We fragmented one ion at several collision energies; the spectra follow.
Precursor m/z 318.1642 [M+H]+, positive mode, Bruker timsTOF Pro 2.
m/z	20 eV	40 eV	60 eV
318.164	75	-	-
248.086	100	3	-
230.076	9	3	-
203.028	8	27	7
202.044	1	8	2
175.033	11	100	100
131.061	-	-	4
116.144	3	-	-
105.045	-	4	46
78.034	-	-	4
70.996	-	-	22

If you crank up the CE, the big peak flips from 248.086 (C12H14N3OS+) to 175.033 (C9H7N2S+).
Which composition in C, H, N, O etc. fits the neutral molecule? C17H23N3OS. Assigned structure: c1(-c2ccccn2)nc(CC(=O)N(CC)C(C)C(C)C)cs1.
